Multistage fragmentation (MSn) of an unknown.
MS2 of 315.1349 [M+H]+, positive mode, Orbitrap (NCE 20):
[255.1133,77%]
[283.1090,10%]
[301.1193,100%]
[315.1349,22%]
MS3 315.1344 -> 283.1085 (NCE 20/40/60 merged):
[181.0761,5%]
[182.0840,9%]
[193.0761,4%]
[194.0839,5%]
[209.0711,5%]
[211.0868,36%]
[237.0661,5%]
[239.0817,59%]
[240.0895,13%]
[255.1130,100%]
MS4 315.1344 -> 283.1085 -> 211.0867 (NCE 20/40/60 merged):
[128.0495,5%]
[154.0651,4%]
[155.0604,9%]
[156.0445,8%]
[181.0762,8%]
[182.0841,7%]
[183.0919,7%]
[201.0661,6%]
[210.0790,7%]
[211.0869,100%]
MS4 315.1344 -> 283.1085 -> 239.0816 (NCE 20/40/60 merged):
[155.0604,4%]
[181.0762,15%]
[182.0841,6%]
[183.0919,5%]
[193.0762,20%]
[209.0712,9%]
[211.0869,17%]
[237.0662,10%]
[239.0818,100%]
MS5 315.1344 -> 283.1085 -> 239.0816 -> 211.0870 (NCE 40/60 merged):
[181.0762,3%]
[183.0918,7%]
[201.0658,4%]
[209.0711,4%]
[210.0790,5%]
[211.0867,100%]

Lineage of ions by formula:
C17H19N2O4+ -(CH4O)-> C16H15N2O3+ -(C3H4O2)-> C13H11N2O+
C17H19N2O4+ -(CH4O)-> C16H15N2O3+ -(C2H4O)-> C14H11N2O2+ -(CO)-> C13H11N2O+
1. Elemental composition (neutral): C17H18N2O4
2. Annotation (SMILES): CCc1c(C(=O)OC)ncc2[nH]c3cc(OC)c(OC)cc3c12
3. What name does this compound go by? DMCM
